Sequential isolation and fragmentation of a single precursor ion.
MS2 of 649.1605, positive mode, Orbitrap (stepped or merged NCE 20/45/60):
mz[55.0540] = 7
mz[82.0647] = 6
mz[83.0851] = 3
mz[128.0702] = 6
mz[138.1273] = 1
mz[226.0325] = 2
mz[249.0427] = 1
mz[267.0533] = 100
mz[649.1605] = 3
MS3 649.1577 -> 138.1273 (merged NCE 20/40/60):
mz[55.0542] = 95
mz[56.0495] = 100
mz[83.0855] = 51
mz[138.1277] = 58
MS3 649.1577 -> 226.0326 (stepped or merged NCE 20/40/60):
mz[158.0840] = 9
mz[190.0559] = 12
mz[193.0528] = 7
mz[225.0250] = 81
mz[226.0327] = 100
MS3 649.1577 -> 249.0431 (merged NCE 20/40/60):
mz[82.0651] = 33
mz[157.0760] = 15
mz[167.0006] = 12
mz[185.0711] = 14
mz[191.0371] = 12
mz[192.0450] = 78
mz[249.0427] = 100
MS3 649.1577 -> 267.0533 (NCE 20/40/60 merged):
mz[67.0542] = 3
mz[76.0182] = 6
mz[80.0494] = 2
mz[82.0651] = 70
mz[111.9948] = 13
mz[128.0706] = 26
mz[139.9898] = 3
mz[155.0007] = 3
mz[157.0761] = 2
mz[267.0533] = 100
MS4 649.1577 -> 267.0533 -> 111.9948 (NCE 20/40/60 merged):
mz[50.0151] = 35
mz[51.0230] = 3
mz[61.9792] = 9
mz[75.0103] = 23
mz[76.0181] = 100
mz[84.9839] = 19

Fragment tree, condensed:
C29H35Cl2N6O3S2+ -(C20H19Cl2N5O3S2)-> C9H16N+
C29H35Cl2N6O3S2+ -(C17H25ClN4OS2)-> C12H10ClN2O2+
C29H35Cl2N6O3S2+ -(C17H23ClN4S2)-> C12H12ClN2O3+ -(C7H9NO3)-> C5H3ClN+
Question: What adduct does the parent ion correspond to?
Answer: [M+H]+
Question: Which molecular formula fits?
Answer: C29H34Cl2N6O3S2
Question: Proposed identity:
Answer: Avatrombopag
Question: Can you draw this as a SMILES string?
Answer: O=C(Nc1nc(-c2cc(Cl)cs2)c(N2CCN(C3CCCCC3)CC2)s1)c1cnc(N2CCC(C(=O)O)CC2)c(Cl)c1
